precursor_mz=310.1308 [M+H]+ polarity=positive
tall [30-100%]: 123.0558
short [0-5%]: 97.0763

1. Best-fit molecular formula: C16H15N5O2
2. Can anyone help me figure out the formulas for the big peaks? 123.0558 C6H7N2O+
3. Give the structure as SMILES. Cc1c(C(=O)Nc2cccc(Oc3cnccn3)c2)cnn1C
4. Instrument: Bruker timsTOF Pro 2
5. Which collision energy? 40 eV
6. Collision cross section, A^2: 172.0
